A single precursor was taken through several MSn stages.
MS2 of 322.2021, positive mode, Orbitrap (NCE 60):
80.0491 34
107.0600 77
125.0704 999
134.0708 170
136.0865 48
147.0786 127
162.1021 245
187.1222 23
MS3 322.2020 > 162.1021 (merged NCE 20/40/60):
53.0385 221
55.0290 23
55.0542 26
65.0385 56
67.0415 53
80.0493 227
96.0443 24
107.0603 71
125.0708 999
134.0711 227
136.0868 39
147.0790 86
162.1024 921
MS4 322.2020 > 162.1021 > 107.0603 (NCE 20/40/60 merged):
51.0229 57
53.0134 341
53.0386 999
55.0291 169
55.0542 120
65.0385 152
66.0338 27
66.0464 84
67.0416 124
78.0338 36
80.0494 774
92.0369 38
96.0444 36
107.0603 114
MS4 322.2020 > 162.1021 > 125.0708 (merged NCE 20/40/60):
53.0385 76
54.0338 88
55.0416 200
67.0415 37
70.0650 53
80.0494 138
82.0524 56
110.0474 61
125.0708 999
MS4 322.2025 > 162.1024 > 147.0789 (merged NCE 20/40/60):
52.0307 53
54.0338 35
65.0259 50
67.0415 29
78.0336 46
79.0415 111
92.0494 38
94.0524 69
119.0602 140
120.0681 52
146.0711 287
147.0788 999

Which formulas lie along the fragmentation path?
C19H24N5+ -(C10H12N2)-> C9H12N3+ -(C3H5N)-> C6H7N2+
C19H24N5+ -(C10H12N2)-> C9H12N3+ -(CH3)-> C8H9N3+
Precursor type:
[M+H]+
Q: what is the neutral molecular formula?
C19H23N5
Identify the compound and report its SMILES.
CCc1cnc(N2CC(n3c(C(C)C)nc4ccccc43)C2)nc1
